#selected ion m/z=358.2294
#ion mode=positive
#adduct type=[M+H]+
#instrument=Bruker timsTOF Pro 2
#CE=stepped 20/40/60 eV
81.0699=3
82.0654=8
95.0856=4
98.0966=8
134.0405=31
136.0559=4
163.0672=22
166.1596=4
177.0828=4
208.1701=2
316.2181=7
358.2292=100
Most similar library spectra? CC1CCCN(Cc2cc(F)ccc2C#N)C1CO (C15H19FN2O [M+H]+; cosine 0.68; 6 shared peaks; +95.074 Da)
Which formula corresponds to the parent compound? C21H28FN3O
What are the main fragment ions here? 316.2181 C19H27FN3+; 163.0672 C9H8FN2+; 134.0405 C8H5FN+; 98.0966 C6H12N+; 82.0654 C5H8N+
Which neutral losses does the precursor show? C2H2O (ketene) to 316.2181
Predicted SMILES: C(c1cc(F)ccc1C#N)N1CCC(C2CCCCCN2C(C)=O)CC1
